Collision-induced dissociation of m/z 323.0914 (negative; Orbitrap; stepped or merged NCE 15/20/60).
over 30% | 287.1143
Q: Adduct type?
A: [M+Cl]-
Q: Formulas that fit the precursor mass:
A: C14H16N4O3 (-0.8 ppm), C13H24Cl2F2 (-1.1 ppm), C7H22ClN6O2P (-3.6 ppm), C8H22Cl2N6O (-4.2 ppm); 16 CHNOPSFCl formulas within 5 ppm
Q: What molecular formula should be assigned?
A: C14H16N4O3
Q: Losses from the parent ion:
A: ClH (hydrogen chloride) to 287.1143
Q: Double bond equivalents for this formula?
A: 9
Q: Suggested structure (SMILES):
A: C(C)(C)(CNc1ccnc2c([N+](=O)[O-])cccc12)C(N)=O
